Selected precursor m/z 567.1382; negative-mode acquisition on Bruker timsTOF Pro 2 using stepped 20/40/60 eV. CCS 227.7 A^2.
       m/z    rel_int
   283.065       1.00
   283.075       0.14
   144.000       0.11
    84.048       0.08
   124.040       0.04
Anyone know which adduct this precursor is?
[2M-H]-
Which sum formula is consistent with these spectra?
C13H14ClFN2O2
Peak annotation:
124.040 C6H6NO2-
Annotation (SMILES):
CN1CC(C(=O)Nc2ccc(F)c(Cl)c2)CCC1=O
